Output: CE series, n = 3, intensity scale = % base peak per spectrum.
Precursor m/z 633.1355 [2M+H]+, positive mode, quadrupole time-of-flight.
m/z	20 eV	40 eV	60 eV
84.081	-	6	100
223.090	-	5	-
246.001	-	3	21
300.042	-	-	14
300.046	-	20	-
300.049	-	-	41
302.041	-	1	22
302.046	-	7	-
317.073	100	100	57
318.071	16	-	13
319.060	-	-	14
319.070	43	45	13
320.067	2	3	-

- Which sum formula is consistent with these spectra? C13H17ClN2O3S
- Annotated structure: NC1CCCN(C(=O)CS(=O)(=O)c2ccc(Cl)cc2)C1
